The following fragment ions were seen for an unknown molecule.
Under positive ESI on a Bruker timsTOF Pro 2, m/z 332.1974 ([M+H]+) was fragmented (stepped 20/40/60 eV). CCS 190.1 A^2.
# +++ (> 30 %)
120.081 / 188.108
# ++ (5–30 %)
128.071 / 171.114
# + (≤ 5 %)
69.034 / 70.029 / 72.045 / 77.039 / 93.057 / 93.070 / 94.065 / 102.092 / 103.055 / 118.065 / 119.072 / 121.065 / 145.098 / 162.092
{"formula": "C18H25N3O3", "smiles": "CC(NC(=O)N1CCOCC1C)c1ccc(NC(=O)C2CC2)cc1"}
